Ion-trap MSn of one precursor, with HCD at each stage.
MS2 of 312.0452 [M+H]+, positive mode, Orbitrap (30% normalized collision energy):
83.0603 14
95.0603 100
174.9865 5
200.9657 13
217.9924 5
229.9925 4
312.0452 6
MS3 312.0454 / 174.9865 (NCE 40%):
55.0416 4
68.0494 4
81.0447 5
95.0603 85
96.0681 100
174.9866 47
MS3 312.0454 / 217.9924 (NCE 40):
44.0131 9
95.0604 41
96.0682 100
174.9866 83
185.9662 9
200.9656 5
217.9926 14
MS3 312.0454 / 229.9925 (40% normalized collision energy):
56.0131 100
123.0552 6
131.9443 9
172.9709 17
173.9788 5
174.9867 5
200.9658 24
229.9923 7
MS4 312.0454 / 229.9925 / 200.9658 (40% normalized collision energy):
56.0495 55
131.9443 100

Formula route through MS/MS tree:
C11H15BrN5O+, minus C6H7N3O gives C5H8BrN2+
C11H15BrN5O+, minus C5H6N2 gives C6H9BrN3O+
C11H15BrN5O+, minus C4H6N2 gives C7H9BrN3O+, minus CH3N gives C6H6BrN2O+
1. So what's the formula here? C11H14BrN5O
2. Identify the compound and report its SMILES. Cc1nn(C)c(C(=O)NCc2cnn(C)c2)c1Br
